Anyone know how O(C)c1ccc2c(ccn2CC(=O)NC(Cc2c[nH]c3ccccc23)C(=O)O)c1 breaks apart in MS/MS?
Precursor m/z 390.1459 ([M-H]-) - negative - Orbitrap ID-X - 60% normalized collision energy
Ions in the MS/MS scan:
- 41.998 | 53
- 72.008 | 11
- 74.024 | 62
- 116.050 | 100
- 129.058 | 3
- 130.065 | 7
- 131.037 | 88
- 142.065 | 32
- 144.044 | 8
- 146.060 | 29
- 157.076 | 5
- 159.092 | 31
- 171.031 | 2
- 186.055 | 3
- 203.081 | 13
